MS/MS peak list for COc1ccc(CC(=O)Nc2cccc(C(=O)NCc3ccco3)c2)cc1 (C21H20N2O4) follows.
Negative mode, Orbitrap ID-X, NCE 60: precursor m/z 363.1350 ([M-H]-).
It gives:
41.998=71 <CNO-> | 92.050=29 <C6H6N-> | 106.042=100 <C7H6O-> | 118.029=9 <C7H4NO-> | 132.021=9 <C8H4O2-> | 135.056=14 <C7H7N2O-> | 161.035=17 <C8H5N2O2-> | 241.061=8 <C13H9N2O3->
